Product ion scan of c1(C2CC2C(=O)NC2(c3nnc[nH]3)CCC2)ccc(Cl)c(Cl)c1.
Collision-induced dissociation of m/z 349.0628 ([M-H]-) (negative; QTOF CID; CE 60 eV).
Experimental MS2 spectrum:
strong (>30%): 120.057 [C6H6N3-]
medium (5-30%): 68.026 [C2H2N3-] 93.021 [C3HN4-] 105.034 [C7H5O-] 109.053 [C4H5N4-] 149.047 [C6H5N4O-]
weak (<5%): 92.026 95.026
CCS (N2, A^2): 189.3
